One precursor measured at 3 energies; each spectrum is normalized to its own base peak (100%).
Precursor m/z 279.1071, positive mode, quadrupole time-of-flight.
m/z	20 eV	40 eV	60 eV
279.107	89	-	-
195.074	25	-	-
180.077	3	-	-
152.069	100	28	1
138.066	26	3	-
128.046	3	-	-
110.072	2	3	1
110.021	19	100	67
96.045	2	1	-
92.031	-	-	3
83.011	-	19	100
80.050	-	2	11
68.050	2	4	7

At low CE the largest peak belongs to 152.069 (C6H9F3N+); by high CE, 83.011 (C2H2F3+) is largest.
What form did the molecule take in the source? [M+H]+
Formula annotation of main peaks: 195.074 C7H10F3N2O+; 152.069 C6H9F3N+; 138.066 C6H8N3O+; 110.021 C3H3F3N+; 83.011 C2H2F3+
Elemental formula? C10H13F3N4O2
Tentative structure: Cc1nc(C(=O)NC2CC(NCC(F)(F)F)C2)no1
